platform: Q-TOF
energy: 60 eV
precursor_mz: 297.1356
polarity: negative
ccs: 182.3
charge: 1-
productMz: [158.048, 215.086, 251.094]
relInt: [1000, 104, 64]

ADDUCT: [M-H]-
FORMULA: C16H18N4O2
FRAGMENTS: 251.094 C14H11N4O-; 158.048 C9H6N2O-
SMILES: Cc1nc2cc(C(=O)N3CC4CCC4(N)C3)ccc2c(=O)[nH]1
